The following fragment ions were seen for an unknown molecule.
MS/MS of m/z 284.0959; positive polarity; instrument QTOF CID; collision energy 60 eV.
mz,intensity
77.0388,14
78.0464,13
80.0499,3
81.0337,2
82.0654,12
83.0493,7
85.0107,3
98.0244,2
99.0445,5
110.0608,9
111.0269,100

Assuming [M+H]+, what neutral mass results? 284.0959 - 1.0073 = 283.0886 Da.
Against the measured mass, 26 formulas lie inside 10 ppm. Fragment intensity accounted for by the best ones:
C11H11F2N5O2 +1.9 ppm, 100%
C8H12F3N5O3 -2.1 ppm, 100%
C13H17NO4S +2.8 ppm, 100%
C9H16F2N3O3P -3.9 ppm, 100%
C7H18N5O3PS +6.5 ppm, 100%
Coverage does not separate C13H17NO4S from C11H11F2N5O2; the formula is C13H17NO4S (+2.8 ppm, RDBE 6).
What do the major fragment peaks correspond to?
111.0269 C6H7S+, loss of C7H11NO4
110.0608 C6H8NO+, loss of C7H10O3S
99.0445 C5H7O2+, loss of C8H11NO2S
83.0493 C5H7O+, loss of C8H11NO3S
82.0654 C5H8N+, loss of C8H10O4S
78.0464 C6H6+, loss of C7H12NO4S
77.0388 C6H5+, loss of C7H13NO4S
Interpreted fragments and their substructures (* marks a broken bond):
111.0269 *Cc1ccc(C)s1
What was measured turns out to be Cc1ccc(CC(=O)N2CCC(O)(C(=O)O)CC2)s1, i.e. C13H17NO4S.
